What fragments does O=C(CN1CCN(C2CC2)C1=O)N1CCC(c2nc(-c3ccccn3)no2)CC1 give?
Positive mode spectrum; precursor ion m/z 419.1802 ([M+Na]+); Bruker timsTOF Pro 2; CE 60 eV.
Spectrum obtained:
strong (>30%): 139.088 [C7H11N2O+]
medium (5-30%): 107.033 109.075 [C6H9N2+] 142.038 [C6H5N3Na+] 161.072 [C9H9N2O+] 168.043 224.085 300.133
weak (<5%): 134.082 140.085 142.042 [C8H4N3+] 161.068 [C7H10N2NaO+] 162.070 163.077 175.060 236.009 254.109 256.013
CCS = 191.1
